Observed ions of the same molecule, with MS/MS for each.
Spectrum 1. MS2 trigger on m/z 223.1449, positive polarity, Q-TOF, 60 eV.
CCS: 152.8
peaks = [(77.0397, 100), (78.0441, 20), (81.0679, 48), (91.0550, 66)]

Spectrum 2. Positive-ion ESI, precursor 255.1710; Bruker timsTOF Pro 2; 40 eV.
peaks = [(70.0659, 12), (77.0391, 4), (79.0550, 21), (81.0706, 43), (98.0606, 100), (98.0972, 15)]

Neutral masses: 254.1638 from 223.1449 as [M+H-CH3OH]+; 254.1637 from 255.1710 as [M+H]+.
Molecular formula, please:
C13H22N2O3
Assigned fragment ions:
from the [M+H-CH3OH]+ precursor, 77.0397 C6H5+
SMILES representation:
COCC1(CNC(=O)C2CCCC(=O)N2)CCC1
Molecule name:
(2R)-N-{[1-(methoxymethyl)cyclobutyl]methyl}-6-oxopiperidine-2-carboxamide
